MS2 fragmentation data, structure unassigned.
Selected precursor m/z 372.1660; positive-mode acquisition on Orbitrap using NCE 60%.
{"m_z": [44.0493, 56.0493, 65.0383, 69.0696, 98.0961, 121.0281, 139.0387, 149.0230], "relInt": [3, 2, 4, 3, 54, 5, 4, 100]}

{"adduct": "[M+H]+", "formula": "C18H21N5O4", "smiles": "O=C(NCC(=O)N1CCC(Cn2ccnn2)CC1)c1ccc2c(c1)OCO2"}
